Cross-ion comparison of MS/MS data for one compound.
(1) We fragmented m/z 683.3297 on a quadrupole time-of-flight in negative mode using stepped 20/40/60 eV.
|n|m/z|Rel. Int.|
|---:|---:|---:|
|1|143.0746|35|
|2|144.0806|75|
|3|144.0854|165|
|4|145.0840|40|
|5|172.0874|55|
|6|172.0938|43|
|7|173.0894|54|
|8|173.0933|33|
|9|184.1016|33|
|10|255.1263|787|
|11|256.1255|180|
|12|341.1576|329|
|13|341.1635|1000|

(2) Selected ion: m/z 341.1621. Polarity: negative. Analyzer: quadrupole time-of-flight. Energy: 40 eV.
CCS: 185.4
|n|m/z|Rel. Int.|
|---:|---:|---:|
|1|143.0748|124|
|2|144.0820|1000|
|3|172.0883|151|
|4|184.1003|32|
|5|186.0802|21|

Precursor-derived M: 342.1685 from 683.3297 as [2M-H]-; 342.1694 from 341.1621 as [M-H]-.
Q: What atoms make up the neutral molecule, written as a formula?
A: C18H22N4O3
Q: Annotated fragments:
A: from the [2M-H]- precursor, 341.1635 C18H21N4O3-; 255.1263 C14H15N4O-; 172.0874 C10H10N3-
Q: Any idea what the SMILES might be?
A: O=C(c1nnn(-c2ccc(C)cc2)c1C)N(CC(C)C(=O)O)C1CC1
